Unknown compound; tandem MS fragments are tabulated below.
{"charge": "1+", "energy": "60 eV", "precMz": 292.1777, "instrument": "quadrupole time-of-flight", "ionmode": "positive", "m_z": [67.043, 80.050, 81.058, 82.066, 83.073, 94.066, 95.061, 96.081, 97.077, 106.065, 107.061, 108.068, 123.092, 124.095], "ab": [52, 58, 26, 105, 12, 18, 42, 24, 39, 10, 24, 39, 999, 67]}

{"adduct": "[M+H]+", "formula": "C14H21N5O2", "groups": "amide; pyrazole", "smiles": "CC(=O)NC(C)(C)c1noc(C(C)c2c(C)n[nH]c2C)n1"}
